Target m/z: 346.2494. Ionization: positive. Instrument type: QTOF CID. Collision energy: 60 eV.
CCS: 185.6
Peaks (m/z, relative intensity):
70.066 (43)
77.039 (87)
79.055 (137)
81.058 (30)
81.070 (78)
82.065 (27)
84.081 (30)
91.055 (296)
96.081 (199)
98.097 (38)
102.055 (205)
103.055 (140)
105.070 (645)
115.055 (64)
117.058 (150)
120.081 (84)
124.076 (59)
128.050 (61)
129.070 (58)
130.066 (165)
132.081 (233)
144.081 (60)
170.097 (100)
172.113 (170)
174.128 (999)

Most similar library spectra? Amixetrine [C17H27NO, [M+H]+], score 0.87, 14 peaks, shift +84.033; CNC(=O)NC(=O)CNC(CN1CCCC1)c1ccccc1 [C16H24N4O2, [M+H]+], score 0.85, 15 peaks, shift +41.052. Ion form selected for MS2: [M+H]+. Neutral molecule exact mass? 345.2416. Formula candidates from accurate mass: C20H31N3O2 (+1.4 ppm), C15H31F4N3O (+5.2 ppm), C18H30F3N3 (+8.5 ppm), C15H29F2N7 (-9.1 ppm), C17H32F5N (-9.8 ppm); 14 CHNOPSFCl formulas within 10 ppm. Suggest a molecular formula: C20H31N3O2. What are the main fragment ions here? 174.128 C12H16N+; 105.070 C8H9+; 91.055 C7H7+. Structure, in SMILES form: COCC1CCCN(C(=O)NC(CN2CCCC2)c2ccccc2)C1.
